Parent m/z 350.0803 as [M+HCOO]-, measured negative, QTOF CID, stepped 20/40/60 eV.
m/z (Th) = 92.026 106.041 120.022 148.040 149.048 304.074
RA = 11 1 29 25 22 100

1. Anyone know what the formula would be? C16H16ClNO3
2. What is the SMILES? O=C(NCCO)c1ccc(OCc2cccc(Cl)c2)cc1
